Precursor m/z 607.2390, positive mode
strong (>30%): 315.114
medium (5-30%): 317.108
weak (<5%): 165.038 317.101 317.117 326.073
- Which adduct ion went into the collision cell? [2M+Na]+
- What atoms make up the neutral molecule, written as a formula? C15H20N2O2S
- Instrument: Bruker timsTOF Pro 2
- CE: 60 eV
- Collision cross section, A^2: 245.4
